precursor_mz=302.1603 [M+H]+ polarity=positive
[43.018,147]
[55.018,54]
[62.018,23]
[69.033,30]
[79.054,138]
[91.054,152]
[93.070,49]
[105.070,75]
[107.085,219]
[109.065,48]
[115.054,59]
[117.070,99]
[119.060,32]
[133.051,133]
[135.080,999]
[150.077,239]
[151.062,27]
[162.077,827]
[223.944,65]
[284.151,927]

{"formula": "C15H19N5O2", "groups": "alcohol, furan, imidazole, pyrimidine", "smiles": "Cc1cc(C(O)CCNc2ncnc3c2ncn3C)c(C)o1", "instrument": "Orbitrap ID-X", "collision_energy": "merged NCE 15/20/60"}
